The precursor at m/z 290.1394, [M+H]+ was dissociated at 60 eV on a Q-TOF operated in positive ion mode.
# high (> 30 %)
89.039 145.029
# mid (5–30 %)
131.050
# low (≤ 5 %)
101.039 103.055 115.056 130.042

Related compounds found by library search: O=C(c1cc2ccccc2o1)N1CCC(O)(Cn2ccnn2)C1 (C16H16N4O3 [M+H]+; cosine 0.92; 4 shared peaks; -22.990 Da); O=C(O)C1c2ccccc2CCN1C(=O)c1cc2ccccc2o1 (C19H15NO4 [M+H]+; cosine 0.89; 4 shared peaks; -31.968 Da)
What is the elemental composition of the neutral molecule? C16H19NO4
Label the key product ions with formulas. 145.029 C9H5O2+, 89.039 C7H5+
How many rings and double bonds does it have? 8
Which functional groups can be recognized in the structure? amide; methoxy; benzene ring; pyrrolidine; furan
Exam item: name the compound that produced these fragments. (2S,4R)-1-(1-benzofuran-2-carbonyl)-4-methoxy-2-(methoxymethyl)pyrrolidine
Translate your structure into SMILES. COCC1CC(OC)CN1C(=O)c1cc2ccccc2o1
